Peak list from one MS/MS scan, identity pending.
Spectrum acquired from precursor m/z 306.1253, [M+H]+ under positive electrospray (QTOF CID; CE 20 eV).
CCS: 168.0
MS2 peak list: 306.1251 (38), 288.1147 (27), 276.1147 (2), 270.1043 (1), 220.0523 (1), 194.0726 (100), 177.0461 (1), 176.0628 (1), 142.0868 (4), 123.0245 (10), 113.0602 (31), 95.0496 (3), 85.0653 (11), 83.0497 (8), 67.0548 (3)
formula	C15H16FN3O3
smiles	CC1CC(C(=O)NCc2noc(-c3ccccc3F)n2)CO1
name	N-{[5-(2-fluorophenyl)-1,2,4-oxadiazol-3-yl]methyl}-5-methyloxolane-3-carboxamide
